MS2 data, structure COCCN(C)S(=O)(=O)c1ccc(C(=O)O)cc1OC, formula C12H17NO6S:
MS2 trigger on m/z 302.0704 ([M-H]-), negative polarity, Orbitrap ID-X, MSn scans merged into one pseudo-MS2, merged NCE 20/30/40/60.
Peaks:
51.024:47 63.962:939 64.970:537 69.035:67 79.019:96 91.019:81 92.027:378 93.035:354 95.014:237 105.035:58 108.022:999 123.009:131 152.039:72 155.989:177 156.996:328 170.028:49 171.984:108 186.023:60 212.039:236 244.065:900
